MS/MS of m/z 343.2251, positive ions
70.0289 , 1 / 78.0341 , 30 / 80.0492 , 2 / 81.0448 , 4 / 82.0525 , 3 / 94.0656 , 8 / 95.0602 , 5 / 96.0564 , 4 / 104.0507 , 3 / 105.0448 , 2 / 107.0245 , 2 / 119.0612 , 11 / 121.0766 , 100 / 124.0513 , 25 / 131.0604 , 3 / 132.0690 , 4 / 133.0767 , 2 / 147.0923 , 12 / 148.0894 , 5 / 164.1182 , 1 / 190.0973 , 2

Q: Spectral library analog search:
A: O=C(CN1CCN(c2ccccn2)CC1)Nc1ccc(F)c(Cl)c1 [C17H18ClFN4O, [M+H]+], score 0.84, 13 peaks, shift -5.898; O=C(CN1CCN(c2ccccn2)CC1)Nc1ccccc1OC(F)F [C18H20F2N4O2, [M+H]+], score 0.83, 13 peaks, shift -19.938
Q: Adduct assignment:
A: [M+H]+
Q: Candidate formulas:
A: C10H28ClFN10 (+2.1 ppm), C20H29F3O (+2.3 ppm), C18H26N6O (+3.0 ppm); 25 CHNOPSFCl formulas within 10 ppm
Q: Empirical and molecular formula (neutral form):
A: C18H26N6O
Q: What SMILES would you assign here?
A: CCC(C)n1ncc(NC(=O)N2CCN(c3ccccn3)CC2)c1C
Q: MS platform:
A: Bruker timsTOF Pro 2
Q: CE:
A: 60 eV
Q: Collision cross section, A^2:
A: 181.0
